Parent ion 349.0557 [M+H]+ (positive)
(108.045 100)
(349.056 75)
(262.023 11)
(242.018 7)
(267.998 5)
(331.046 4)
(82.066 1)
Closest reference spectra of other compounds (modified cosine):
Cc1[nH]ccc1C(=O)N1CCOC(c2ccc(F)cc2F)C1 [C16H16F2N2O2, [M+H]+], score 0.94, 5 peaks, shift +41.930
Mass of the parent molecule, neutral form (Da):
348.0473
Proposed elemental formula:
C16H17BrN2O2
Write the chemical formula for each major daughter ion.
331.046 C16H16BrN2O+, 267.998 C11H11BrNO2+, 242.018 C10H13BrNO+, 108.045 C6H6NO+
Annotated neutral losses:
H2O (water) to 331.046
Predicted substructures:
amide; benzene ring; morpholine; aryl bromide
Structure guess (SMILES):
C1CN(C(=O)c2cc[nH]c2C)CC(c2cccc(Br)c2)O1
MS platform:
Bruker timsTOF Pro 2
CE:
20 eV
CCS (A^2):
174.8
